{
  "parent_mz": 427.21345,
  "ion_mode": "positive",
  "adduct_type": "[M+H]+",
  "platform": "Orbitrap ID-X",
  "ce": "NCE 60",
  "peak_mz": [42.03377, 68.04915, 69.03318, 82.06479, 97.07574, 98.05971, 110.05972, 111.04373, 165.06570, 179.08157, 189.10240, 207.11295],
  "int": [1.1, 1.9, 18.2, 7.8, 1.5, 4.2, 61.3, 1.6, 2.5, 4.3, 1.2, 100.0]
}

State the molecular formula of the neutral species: C23H27FN4O3
Top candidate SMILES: Cc1nc2n(c(=O)c1CCN1CCC(c3noc4cc(F)ccc34)CC1)CCCC2O
Name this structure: Paliperidone
